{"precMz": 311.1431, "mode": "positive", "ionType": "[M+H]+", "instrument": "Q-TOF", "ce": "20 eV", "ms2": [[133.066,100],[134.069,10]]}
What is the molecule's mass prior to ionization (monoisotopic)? 310.1351. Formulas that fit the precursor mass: C15H22N2O3S (+2.3 ppm), C16H15FN6 (+5.2 ppm), C9H23N6O2PS (+5.6 ppm); 35 CHNOPSFCl formulas within 10 ppm. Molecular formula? C15H22N2O3S. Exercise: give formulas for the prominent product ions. 133.066 C9H9O+. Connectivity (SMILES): CCNS(=O)(=O)C1CCN(Cc2ccc3c(c2)CCO3)C1.
